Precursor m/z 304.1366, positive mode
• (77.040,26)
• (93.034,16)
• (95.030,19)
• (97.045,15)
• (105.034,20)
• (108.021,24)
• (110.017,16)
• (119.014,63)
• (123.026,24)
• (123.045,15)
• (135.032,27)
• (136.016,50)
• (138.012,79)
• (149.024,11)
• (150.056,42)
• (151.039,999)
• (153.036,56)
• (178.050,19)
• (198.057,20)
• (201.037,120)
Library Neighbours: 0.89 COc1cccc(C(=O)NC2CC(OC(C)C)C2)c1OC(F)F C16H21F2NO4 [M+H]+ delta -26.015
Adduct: [M+H]+
Neutral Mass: 303.1282
Formula: C14H19F2NO4
Fragments: 201.037 C9H7F2O3+; 151.039 C8H7O3+
Smiles: FC(F)Oc1c(OC)cccc1C(=O)NC(CO)C(C)C
Instrument: Bruker timsTOF Pro 2
Collision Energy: 40 eV
